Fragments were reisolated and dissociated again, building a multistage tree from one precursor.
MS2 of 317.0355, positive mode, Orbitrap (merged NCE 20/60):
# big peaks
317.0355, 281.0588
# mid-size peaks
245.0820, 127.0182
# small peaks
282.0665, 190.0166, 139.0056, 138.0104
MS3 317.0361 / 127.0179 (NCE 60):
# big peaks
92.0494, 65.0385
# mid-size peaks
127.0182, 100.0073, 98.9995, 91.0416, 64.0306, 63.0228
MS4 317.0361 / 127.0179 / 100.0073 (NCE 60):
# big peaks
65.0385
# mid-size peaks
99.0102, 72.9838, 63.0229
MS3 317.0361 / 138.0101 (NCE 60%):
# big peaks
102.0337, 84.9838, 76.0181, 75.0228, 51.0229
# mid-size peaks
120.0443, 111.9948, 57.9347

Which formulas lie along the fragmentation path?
C15H11Cl2N4+, minus C9H5ClN3 gives C6H6ClN+, minus CHN gives C5H5Cl+
Adduct	[M+H]+
Formula	C15H10Cl2N4
Smiles	Clc1cccc(Nc2nccc(-c3ccnc(Cl)c3)n2)c1
Name	N-(3-chlorophenyl)-4-(2-chloropyridin-4-yl)pyrimidin-2-amine
